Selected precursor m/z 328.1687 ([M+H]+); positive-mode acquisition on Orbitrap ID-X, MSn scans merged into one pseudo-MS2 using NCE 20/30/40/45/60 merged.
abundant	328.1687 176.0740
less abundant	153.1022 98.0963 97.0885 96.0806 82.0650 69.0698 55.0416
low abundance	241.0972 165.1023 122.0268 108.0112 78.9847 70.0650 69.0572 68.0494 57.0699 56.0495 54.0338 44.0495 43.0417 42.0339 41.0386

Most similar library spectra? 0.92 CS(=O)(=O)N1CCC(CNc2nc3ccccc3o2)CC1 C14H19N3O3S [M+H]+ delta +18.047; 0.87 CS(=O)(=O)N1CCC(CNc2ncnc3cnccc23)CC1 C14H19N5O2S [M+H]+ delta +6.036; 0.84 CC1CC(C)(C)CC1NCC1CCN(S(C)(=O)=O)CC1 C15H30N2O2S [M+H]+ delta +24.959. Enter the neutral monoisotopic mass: 327.1617. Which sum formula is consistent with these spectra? C15H25N3O3S. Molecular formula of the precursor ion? C15H26N3O3S+. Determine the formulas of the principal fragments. 176.0740 C7H14NO2S+; 98.0963 C6H12N+; 97.0885 C6H11N+. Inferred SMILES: CC(C)(C)c1ccc(=O)n(CC2CCN(S(C)(=O)=O)CC2)n1.
